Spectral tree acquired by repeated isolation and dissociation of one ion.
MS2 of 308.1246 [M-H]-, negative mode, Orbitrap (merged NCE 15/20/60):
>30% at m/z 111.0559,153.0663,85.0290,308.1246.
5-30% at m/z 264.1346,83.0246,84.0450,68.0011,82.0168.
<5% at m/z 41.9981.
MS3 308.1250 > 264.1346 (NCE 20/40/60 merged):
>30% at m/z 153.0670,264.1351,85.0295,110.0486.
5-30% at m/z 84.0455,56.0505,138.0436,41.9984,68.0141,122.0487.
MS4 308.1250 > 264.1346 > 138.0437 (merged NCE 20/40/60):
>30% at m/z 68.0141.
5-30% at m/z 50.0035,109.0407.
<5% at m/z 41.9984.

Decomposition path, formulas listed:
C14H18N3O5- -(CO2)-> C13H18N3O3- -(C7H12NO)-> C6H6N2O2-
Formula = C14H19N3O5
Smiles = CC(C)c1nc(C2CN(C(=O)C3(C(=O)O)CC3)CCO2)no1
